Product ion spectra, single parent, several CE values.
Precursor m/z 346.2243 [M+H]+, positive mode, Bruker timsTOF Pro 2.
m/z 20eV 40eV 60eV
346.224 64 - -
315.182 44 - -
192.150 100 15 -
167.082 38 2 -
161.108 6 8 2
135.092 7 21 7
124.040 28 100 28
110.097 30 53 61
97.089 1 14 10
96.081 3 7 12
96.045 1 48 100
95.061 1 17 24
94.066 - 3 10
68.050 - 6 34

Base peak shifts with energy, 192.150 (C11H18N3+) first, then 96.045 (C5H6NO+) at the top of the ramp.
formula	C18H27N5O2
smiles	Cc1nc(C)c(C(=O)N(C)CC2CCCN(C)C2c2ccnn2C)o1
